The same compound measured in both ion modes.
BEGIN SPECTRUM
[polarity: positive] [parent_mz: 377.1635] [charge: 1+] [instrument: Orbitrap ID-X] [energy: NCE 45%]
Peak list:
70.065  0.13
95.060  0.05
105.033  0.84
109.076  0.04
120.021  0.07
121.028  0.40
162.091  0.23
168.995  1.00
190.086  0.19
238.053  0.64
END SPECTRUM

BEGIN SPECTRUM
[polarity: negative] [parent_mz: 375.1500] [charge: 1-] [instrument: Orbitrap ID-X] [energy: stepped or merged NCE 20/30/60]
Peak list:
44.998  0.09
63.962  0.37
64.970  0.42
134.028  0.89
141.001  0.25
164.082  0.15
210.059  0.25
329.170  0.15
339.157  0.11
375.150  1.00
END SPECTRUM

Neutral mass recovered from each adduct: 376.1562 from 377.1635 as [M+H]+, 376.1573 from 375.1500 as [M-H]-.
Chemical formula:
C18H24N4O3S
What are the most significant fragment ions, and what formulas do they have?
from the [M-H]- precursor, 210.059 C10H12NO2S-; 141.001 C6H5O2S-; 134.028 C4H8NO2S-; 64.970 HO2S-; 63.962 O2S-
Elucidated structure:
Cn1cc(CCCNC(=O)c2cccc(S(=O)(=O)N3CCCC3)c2)cn1
